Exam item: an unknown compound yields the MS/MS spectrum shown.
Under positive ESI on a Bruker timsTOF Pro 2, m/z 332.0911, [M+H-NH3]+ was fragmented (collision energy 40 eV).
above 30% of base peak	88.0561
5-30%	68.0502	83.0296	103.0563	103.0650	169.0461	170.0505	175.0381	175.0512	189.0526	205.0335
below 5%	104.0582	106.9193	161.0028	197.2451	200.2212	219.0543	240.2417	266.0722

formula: C15H16F4N2O3
smiles: NC(=O)C1CC(F)CN1C(=O)CCc1ccccc1OC(F)(F)F
name: (2S,4R)-4-fluoro-1-{3-[2-(trifluoromethoxy)phenyl]propanoyl}pyrrolidine-2-carboxamide
